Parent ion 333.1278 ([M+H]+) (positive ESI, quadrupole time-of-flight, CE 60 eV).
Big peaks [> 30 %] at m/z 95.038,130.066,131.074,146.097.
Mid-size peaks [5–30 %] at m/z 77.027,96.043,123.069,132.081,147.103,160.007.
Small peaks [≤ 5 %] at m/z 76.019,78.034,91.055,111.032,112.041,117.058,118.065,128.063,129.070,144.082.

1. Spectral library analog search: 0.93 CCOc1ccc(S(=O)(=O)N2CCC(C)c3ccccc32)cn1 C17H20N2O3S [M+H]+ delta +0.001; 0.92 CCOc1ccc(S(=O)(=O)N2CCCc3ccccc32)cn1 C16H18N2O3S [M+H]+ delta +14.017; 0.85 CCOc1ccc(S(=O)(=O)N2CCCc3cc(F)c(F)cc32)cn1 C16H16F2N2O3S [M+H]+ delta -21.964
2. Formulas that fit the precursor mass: C7H16ClF3N10 (+1.6 ppm), C17H20N2O3S (+3.2 ppm), C9H17ClN10O2 (-5.8 ppm); 74 CHNOPSFCl formulas within 10 ppm
3. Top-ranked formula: C17H20N2O3S
4. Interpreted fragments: 160.007 C5H6NO3S+, 146.097 C10H12N+, 144.082 C10H10N+, 131.074 C9H9N+, 130.066 C9H8N+, 123.069 C7H9NO+, 95.038 C5H5NO+, 77.027 C5H3N+
5. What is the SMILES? CCOc1ccc(S(=O)(=O)N2CCCc3ccc(C)cc32)cn1
6. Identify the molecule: 1-[(6-ethoxypyridin-3-yl)sulfonyl]-7-methyl-1,2,3,4-tetrahydroquinoline
